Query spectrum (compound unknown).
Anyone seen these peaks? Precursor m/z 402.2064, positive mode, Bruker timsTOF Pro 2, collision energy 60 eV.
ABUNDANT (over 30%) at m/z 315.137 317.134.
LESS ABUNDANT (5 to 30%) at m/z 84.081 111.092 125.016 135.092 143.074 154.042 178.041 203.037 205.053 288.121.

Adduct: [M+H]+
Formula: C21H28ClN5O
Smiles: Clc1cccc(C(CNc2cc(N3CCCCC3)ncn2)N2CCOCC2)c1
